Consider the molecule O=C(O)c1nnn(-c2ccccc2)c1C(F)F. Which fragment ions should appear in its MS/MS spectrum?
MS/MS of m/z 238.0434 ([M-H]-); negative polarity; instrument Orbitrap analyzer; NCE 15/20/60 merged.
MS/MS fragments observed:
50.003	30
116.050	21
126.034	100
144.045	10
146.041	26
170.024	2
194.053	50
